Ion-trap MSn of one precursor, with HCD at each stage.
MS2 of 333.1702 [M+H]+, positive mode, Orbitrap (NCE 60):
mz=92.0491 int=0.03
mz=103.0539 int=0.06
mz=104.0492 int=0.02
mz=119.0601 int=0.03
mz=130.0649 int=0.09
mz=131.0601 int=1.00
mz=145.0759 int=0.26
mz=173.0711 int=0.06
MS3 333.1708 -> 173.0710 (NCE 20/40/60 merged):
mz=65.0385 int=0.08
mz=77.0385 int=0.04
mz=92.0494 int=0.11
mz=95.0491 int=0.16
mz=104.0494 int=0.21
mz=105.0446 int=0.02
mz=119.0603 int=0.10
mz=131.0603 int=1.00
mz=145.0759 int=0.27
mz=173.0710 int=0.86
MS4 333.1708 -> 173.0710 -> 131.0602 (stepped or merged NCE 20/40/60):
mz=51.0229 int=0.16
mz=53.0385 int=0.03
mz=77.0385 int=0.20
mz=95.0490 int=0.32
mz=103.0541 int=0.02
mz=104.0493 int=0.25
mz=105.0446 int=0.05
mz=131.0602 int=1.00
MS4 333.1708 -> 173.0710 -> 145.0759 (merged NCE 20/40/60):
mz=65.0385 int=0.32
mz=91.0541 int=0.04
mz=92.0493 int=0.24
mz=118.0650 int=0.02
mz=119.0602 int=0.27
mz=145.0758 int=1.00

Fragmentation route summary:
C20H21N4O+ -(C10H12N2)-> C10H9N2O+ -(C2H2O)-> C8H7N2+
C20H21N4O+ -(C10H12N2)-> C10H9N2O+ -(CO)-> C9H9N2+
{"formula": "C20H20N4O", "smiles": "CC(c1cccc(C#N)c1)N(C)C(=O)CCc1[nH]nc2ccccc12"}
